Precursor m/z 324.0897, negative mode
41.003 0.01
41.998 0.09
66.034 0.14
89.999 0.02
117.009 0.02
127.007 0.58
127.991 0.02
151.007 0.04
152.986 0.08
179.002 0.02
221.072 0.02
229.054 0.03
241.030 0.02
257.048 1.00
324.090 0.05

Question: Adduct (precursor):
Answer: [M-H]-
Question: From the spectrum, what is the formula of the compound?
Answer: C18H16ClN3O
Question: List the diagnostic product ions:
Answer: 41.998 = cyanate
Question: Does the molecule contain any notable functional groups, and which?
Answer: amide, benzene ring, pyridine, aryl chloride
Question: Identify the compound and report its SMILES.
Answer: O=C(Nc1ccc(Cl)cn1)C(Cc1ccccc1)n1cccc1
Question: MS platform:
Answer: Orbitrap ID-X, MSn scans merged into one pseudo-MS2
Question: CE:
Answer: NCE 20/30/40/60 merged
